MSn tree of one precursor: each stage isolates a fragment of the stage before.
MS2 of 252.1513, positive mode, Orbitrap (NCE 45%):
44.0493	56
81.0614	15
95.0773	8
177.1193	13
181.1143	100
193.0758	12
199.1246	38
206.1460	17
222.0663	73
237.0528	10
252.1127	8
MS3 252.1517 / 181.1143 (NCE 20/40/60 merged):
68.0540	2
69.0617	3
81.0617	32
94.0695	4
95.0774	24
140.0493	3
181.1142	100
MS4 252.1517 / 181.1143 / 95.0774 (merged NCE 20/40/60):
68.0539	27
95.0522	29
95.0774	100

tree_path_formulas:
C11H19BN3O3+, minus C3H5NO gives C8H14BN2O2+
Anyone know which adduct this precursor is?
[M+H-2H2O]+
So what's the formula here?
C11H22BN3O5
What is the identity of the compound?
Numidargistat
Assigned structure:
CC(N)C(=O)N1CC(CCCB(O)O)C(N)(C(=O)O)C1
